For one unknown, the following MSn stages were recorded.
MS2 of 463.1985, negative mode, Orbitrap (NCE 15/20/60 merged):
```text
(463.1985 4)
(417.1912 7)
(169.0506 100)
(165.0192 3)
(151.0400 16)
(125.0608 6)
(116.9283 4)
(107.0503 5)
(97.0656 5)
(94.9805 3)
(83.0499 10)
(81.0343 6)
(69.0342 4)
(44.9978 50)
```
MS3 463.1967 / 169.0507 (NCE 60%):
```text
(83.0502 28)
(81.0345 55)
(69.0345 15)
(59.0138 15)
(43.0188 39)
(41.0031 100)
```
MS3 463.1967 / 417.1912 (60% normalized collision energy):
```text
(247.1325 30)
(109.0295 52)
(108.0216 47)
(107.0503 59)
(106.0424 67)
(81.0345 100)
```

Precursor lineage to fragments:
C24H31O9-, minus C16H22O5 gives C8H9O4-
C24H31O9-, minus CH2O2 gives C23H29O7-
Precursor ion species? [M+HCOO]-. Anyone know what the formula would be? C23H30O7. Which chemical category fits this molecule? Naphthofurans. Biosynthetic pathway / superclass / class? Terpenoids; Sesquiterpenoids; Drimane sesquiterpenoids. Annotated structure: CC(O)C(=O)C=CC=CC(=O)OC1C=C2COC(=O)C2(O)C2(C)CCCC(C)(C)C12. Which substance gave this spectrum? (E,E)-6-carbonyl-7-hydroxy-2,4-octadienoic acid 6-strobilactone-B ester. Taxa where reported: Aspergillus ustus.
